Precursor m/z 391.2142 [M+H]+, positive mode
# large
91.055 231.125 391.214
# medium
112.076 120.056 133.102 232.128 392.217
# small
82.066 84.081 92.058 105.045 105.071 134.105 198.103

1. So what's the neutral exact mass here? 390.2056
2. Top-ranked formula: C23H26N4O2
3. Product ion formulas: 231.125 C12H15N4O+, 133.102 C10H13+, 120.056 C6H6N3+, 112.076 C6H10NO+, 91.055 C7H7+
4. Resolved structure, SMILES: CC(C)C(C(=O)N1CCC(c2nc(-c3ccccn3)no2)CC1)c1ccccc1
5. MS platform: Bruker timsTOF Pro 2
6. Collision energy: 20/40/60 eV combined
7. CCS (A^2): 182.6
